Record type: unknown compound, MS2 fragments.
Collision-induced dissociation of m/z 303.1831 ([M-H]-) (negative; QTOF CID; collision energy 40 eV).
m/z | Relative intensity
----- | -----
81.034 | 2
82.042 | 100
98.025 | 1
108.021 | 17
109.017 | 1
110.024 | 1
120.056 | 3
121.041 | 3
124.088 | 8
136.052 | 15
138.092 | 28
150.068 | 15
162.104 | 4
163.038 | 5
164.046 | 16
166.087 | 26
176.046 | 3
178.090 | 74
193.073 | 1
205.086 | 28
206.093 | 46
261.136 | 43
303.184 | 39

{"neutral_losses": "C3H6 (propene) to 261.136", "formula": "C16H24N4O2", "smiles": "CC(C)n1nccc1NC(=O)C1CC(=O)N(C2CCCC2)C1"}
